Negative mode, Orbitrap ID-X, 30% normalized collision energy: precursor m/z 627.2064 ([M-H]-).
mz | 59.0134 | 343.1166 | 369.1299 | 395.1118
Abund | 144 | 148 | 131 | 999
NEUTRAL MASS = 628.2156
FORMULA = C32H36O13
FRAGMENTS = 395.1118 C22H19O7-; 59.0134 C2H3O2-
DIAGNOSTIC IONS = 59.0134 = acetate or sugar cross-ring ion
CLASS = Phenylpropanoids and polyketides > Macrolides and analogues
NP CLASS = Terpenoids / Monoterpenoids
SMILES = CC=C1C(OC2OC(CO)C(O)C(O)C2O)OC=C2C(=O)OCCc3ccc(O)c(c3)Oc3ccc(cc3)CCOC(=O)CC21
REPORTED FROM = Fraxinus uhdei
